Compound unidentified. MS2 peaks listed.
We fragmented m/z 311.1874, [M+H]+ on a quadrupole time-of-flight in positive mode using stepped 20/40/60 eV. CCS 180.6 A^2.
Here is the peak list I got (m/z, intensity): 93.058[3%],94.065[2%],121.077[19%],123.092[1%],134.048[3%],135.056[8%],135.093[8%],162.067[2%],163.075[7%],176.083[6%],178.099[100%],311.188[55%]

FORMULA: C18H22N4O
GROUPS: aniline nitrogen; urea; benzene ring; pyridine
SMILES: O=C(NCc1ccc(N(C)C)nc1)N1CCc2ccccc2C1
